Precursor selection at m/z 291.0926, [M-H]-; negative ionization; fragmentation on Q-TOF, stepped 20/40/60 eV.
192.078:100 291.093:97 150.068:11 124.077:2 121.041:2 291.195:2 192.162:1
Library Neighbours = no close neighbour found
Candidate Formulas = C13H16N4O2S (+1.6 ppm), C10H17FN4O3S (-2.3 ppm), C15H17ClN2O2 (+6.9 ppm); 40 CHNOPSFCl formulas within 10 ppm
Formula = C13H16N4O2S
Precursor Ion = C13H15N4O2S-
Smiles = CC(=O)N1CC2CC2(C(=O)Nc2nc(C3CC3)ns2)C1
